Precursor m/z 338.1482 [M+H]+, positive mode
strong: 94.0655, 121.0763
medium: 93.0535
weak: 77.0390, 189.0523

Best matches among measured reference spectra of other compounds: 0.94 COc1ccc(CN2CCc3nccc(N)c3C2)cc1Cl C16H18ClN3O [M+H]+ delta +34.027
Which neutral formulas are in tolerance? C12H24FN5OS2 (+0.9 ppm), C17H18F3N3O (+2.2 ppm), C9H22F3N5O3S (+4.1 ppm), C13H24ClF4NO2 (-6.7 ppm), C13H25Cl2N5O (-8.0 ppm); 48 CHNOPSFCl formulas within 10 ppm
So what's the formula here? C17H18F3N3O
Peak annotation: 189.0523 C9H8F3O+, 121.0763 C7H9N2+, 94.0655 C6H8N+
Diagnostic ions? 77.0390 = phenyl
Groups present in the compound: tertiary amine, benzene ring, pyridine, trifluoromethyl
Write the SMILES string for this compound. FC(F)(F)COc1ccc(CN2CCc3nccc(N)c3C2)cc1
Instrument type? Bruker timsTOF Pro 2
CE: 60 eV
Collision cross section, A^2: 182.7
